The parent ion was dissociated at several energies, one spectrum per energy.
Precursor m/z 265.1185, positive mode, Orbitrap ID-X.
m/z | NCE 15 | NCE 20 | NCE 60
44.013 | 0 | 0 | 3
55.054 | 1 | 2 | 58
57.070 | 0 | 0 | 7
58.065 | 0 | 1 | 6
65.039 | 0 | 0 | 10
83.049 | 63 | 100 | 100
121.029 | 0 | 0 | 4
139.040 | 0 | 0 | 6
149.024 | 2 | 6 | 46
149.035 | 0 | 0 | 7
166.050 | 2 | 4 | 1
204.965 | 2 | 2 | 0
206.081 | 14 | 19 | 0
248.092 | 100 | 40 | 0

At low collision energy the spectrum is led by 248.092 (C13H14NO4+); at high energy, 83.049 (C5H7O+) takes over.
{"adduct": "[M+H]+", "formula": "C13H16N2O4", "smiles": "CC(C)(CC(N)=O)NC(=O)c1ccc(C(=O)O)cc1", "name": "4-[(1-carbamoyl-2-methylpropan-2-yl)carbamoyl]benzoic acid"}
